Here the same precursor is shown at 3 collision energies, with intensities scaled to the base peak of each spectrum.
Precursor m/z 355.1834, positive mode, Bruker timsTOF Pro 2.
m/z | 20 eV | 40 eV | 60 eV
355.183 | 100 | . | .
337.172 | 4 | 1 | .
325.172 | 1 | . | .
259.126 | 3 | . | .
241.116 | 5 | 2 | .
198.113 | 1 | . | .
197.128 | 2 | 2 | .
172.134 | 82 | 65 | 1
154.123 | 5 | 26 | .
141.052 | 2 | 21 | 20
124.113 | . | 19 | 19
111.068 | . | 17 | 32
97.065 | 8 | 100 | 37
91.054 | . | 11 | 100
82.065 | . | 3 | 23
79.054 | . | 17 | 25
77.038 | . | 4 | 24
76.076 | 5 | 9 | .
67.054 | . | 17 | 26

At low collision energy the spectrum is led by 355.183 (C18H25F2N2O3+); at high energy, 91.054 (C7H7+) takes over.
Adduct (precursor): [M+H]+. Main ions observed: 172.134 C9H18NO2+; 154.123 C9H16NO+; 141.052 C8H7F2+; 124.113 C8H14N+; 111.068 C6H9NO+; 97.065 C6H9O+; 91.054 C7H7+; 82.065 C5H8N+. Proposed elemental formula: C18H24F2N2O3. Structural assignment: CC1CN(C(=O)NC(c2ccccc2)C(F)F)CC2(CCOCC2)O1.
